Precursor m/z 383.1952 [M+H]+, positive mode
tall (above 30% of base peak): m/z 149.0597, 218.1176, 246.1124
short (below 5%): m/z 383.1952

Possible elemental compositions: C16H27N6O3P (-0.8 ppm), C12H24F2N8O4 (-2.4 ppm), C22H26N2O4 (-3.5 ppm); 37 CHNOPSFCl formulas within 5 ppm. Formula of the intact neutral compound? C22H26N2O4. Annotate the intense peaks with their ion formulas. 246.1124 C14H16NO3+; 218.1176 C13H16NO2+; 149.0597 C9H9O2+. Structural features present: amide, phenol, benzene ring, pyrrolidine. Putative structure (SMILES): CCOc1ccccc1C(=O)N1CCCC1C(=O)NCCc1ccc(O)cc1. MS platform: Orbitrap ID-X. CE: NCE 15.
